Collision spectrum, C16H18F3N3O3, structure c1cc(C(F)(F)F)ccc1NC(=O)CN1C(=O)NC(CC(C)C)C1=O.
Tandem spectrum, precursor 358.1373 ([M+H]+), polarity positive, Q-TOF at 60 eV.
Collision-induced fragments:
69.0335:5 69.0700:9[C5H9+] 70.0289:16[C3H4NO+] 83.0490:16[C5H7O+] 85.0399:100[C3H5N2O+] 93.0577:3[C6H7N+] 98.0965:24[C6H12N+] 99.0555:27[C4H7N2O+] 112.0757:8[C6H10NO+] 141.1026:65[C7H13N2O+] 162.0528:6[C7H7F3N+] 174.0533:7[C8H7F3N+]
Ion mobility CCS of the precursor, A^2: 188.9
